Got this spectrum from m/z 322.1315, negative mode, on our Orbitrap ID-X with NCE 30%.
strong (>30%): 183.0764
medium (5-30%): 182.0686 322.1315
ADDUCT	[M-H]-
CANDIDATE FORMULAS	C14H18FN5O3 (-1.8 ppm), C13H22FNO7 (+2.3 ppm), C9H21N7O4S (+3.7 ppm); 18 CHNOPSFCl formulas within 5 ppm
FORMULA	C14H18FN5O3
RDBE	8
SMILES	O=C(NC1CCOCC1)N1CCN(c2ncc(F)cn2)C(=O)C1
